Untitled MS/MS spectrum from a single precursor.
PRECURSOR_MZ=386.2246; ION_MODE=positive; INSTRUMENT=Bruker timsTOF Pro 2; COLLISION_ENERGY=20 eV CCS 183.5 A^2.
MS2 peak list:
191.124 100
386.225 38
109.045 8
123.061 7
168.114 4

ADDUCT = [M+H]+
FRAGMENTS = 191.124 C13H16F+; 123.061 C8H8F+; 109.045 C7H6F+
DIAGNOSTIC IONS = 109.045 = fluorobenzyl
FORMULA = C22H28FN3O2
RDBE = 10
SMILES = C(C1CN(C(=O)C2(Cc3cccc(F)c3)CCCCC2)CCO1)n1cccn1
